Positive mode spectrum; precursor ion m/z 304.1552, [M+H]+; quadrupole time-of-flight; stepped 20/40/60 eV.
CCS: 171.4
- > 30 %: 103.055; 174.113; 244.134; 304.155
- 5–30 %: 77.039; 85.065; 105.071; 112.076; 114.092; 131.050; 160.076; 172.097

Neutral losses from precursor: C2H4O2 (acetic acid) to 244.134. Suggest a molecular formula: C17H21NO4. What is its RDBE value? 8. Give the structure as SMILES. c1cccc2c1C(C(=O)N(CCC(=O)O)CC1CCCO1)C2.
